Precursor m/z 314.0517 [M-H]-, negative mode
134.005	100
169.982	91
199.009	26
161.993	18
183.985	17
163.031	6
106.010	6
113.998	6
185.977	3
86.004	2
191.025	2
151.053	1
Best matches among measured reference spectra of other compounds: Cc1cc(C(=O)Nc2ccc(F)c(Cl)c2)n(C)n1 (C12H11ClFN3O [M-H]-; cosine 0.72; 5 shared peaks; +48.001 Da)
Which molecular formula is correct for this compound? C13H12ClF2N3O2
Formula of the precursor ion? C13H11ClF2N3O2-
Which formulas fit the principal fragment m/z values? 169.982 C7H2ClFNO-; 161.993 C6H3ClF2N-; 134.005 C7HFNO-; 106.010 C6HFN-
Which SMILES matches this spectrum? CC(CC#N)N(C)C(=O)C(=O)Nc1c(F)cc(Cl)cc1F
Instrument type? Bruker timsTOF Pro 2
Which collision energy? 40 eV
CCS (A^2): 168.1
